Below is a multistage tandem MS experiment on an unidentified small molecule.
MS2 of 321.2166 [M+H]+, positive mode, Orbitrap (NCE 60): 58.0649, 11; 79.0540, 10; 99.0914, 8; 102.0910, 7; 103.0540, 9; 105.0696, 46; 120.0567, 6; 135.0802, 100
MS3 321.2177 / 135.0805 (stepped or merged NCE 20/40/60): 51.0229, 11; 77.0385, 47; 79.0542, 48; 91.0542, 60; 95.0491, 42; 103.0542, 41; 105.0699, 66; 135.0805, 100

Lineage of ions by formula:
C18H29N2O3+, minus C9H18N2O2 gives C9H11O+
1. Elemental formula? C18H28N2O3
2. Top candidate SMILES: COCCN1CCCN(C(=O)C(C)c2cccc(OC)c2)CC1
